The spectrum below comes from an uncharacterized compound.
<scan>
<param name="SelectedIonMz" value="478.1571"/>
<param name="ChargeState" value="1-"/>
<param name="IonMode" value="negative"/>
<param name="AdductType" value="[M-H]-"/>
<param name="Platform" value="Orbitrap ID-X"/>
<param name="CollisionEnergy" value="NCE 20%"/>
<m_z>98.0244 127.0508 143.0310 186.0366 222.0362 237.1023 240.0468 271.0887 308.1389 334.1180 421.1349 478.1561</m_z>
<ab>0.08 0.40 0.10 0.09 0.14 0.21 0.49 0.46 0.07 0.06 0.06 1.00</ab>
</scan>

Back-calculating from [M-H]-, 478.1571 + 1.0073 yields a neutral mass of 479.1644 Da.
Of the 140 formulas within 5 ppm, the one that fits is C26H23F2N3O4 (-2.7 ppm, RDBE 16).
Taking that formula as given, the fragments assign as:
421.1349 C24H19F2N2O3-, loss of C2H3NO
334.1180 C19H16N3O3-, loss of C7H6F2O
308.1389 C18H18N3O2-, loss of C8H4F2O2
237.1023 C15H13N2O-, loss of C11H9F2NO3
143.0310 C7H5F2O-, loss of C19H17N3O3
127.0508 C5H7N2O2-, loss of C21H15F2NO2
98.0244 C4H4NO2-, loss of C22H18F2N2O2
Pieces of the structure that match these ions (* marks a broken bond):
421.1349 *c1ccccc1-c1ccccc1C(*)NC(=O)C(C)NC(=O)C(O)c1cc(F)cc(F)c1
334.1180 *C(=O)NC(C)C(=O)NC1C(=O)N(C)c2ccccc2-c2ccccc21
308.1389 *NC(C)C(=O)NC1C(=O)N(C)c2ccccc2-c2ccccc21
237.1023 *NC1C(=O)N(C)c2ccccc2-c2ccccc21
Confirmed: CC(NC(=O)C(O)c1cc(F)cc(F)c1)C(=O)NC1C(=O)N(C)c2ccccc2-c2ccccc21 (C26H23F2N3O4).
